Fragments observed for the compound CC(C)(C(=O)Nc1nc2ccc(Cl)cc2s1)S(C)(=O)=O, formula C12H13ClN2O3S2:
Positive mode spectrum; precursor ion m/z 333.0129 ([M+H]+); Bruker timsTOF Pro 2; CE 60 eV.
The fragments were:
abundant [>30%]: 150.0250 [C7H6N2S+],156.9748,183.9861,184.9934 [C7H6ClN2S+] | less abundant [5-30%]: 108.0029,122.0060,129.9647,142.9718,149.0174 [C7H5N2S+],149.0296,151.0214,168.9753,183.9989,198.0144,225.0255 [C10H10ClN2S+]
Ion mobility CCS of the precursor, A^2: 172.2
